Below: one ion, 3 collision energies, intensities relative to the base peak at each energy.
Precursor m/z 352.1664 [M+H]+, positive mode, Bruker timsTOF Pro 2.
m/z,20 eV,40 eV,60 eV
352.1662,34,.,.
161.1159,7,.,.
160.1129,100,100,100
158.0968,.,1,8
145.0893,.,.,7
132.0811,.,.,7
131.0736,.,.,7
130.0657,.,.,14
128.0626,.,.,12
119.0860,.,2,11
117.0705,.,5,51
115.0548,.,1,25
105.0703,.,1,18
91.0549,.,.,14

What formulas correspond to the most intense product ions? 160.1129 C11H14N+; 130.0657 C9H8N+; 128.0626 C10H8+; 119.0860 C9H11+; 117.0705 C9H9+; 115.0548 C9H7+; 105.0703 C8H9+; 91.0549 C7H7+
Formula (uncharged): C20H21N3O3
Structural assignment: CC(C(=O)Nc1cccc2c1OCC(=O)N2)N1CCc2ccccc2C1
Library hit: N-(3-oxo-3,4-dihydro-2H-1,4-benzoxazin-8-yl)-2-(1,2,3,4-tetrahydroisoquinolin-2-yl)propanamide
